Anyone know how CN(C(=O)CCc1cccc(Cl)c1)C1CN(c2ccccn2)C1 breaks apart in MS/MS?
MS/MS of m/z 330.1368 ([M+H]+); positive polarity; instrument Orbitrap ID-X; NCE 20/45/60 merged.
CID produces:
dominant (>30%): 330.1363 [C18H21ClN3O+], 133.0756 [C8H9N2+]. intermediate (5-30%): 139.0306 [C8H8Cl+], 107.0600 [C6H7N2+], 151.0863, 96.0440 [C5H6NO+], 164.1179 [C9H14N3+], 174.1026 [C10H12N3+].
